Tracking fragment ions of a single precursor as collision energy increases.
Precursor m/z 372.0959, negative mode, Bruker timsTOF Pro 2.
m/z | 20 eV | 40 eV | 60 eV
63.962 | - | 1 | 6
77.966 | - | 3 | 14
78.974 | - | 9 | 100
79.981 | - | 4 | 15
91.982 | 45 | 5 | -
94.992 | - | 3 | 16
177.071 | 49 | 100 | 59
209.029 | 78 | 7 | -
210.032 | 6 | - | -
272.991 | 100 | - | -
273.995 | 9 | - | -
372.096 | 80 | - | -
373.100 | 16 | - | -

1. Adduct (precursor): [M-H]-
2. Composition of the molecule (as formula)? C16H21ClFN3O2S
3. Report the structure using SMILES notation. O=S(=O)(NCCc1c[nH]c2cc(F)c(Cl)cc12)N1CCCCCC1
